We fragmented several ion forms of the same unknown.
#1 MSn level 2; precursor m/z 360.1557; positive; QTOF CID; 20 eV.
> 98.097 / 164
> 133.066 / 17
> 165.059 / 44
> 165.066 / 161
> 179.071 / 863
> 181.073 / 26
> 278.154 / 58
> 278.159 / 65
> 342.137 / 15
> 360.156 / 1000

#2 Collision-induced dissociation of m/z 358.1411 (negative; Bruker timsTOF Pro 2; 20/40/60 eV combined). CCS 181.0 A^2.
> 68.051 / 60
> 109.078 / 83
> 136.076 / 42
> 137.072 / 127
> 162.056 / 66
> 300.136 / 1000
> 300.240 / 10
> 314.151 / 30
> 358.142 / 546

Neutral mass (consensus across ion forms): 359.1484 from 360.1557 as [M+H]+, 359.1484 from 358.1411 as [M-H]-
- MolecularFormula: C18H21N3O5
- Fragment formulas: from the [M-H]- precursor, 300.136 C16H18N3O3-, 162.056 C9H8NO2-, 137.072 C7H9N2O-, 136.076 C8H10NO-, 109.078 C6H9N2-
- Give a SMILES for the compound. c1(OCC(=O)O)ccc(CCNC(=O)c2c(C)c(C)nn(C)c2=O)cc1
